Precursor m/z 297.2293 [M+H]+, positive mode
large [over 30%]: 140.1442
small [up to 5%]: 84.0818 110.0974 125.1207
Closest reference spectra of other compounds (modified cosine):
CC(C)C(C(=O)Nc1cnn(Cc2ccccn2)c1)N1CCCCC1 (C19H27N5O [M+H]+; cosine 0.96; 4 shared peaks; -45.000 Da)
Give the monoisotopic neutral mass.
296.2212
Possible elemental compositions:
C8H28N10S (+0.4 ppm), C12H29FN4O3 (-1.2 ppm), C15H28N4O2 (+2.7 ppm), C8H25FN10O (+7.9 ppm); 6 CHNOPSFCl formulas within 10 ppm
Chemical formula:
C15H28N4O2
Product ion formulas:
140.1442 C9H18N+; 84.0818 C5H10N+
Any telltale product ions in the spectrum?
84.0818 = tetrahydropyridinium (piperidine type)
Which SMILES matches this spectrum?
CNC(=O)NC1CN(C(=O)C(C(C)C)N2CCCCC2)C1
Instrument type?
Bruker timsTOF Pro 2
Collision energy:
40 eV
Collision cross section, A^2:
168.6
